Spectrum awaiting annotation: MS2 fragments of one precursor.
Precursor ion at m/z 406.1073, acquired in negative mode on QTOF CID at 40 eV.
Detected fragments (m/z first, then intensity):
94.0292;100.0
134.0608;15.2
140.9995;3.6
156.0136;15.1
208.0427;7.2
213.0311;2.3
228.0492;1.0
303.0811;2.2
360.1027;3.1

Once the [M+HCOO]- adduct is accounted for, M = 406.1073 - 44.9982 = 361.1091 Da.
Accurate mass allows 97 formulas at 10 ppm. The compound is C17H19N3O4S (-1.5 ppm, 10 rings plus double bonds).
The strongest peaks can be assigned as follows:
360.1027 C17H18N3O4S-, loss of formic acid from the adduct (CH2O2)
208.0427 C10H10NO2S-, loss of C8H10N2O4
156.0136 C6H6NO2S-, loss of C12H14N2O4
134.0608 C8H8NO-, loss of C10H12N2O5S
94.0292 C5H4NO-, loss of C13H16N2O5S
Cleavage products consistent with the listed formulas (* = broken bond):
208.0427 *c1ccc(S(=O)(=O)N2CCC(*)C2)cc1
134.0608 *c1ccc(C(=O)NC)cc1
94.0292 *Oc1cccnc1
In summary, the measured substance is CNC(=O)c1ccc(S(=O)(=O)N2CCC(Oc3cccnc3)C2)cc1, of composition C17H19N3O4S.
